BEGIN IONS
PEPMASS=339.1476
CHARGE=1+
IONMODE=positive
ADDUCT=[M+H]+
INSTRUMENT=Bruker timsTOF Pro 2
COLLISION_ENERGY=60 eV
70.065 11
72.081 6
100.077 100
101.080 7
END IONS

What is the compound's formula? C17H23ClN2O3
Functional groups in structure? amide, alcohol, tertiary amine, benzene ring, morpholine, pyrrolidine, aryl chloride
Proposed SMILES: O=C(CN1CCOCC1)N1CC(CO)C(c2ccc(Cl)cc2)C1
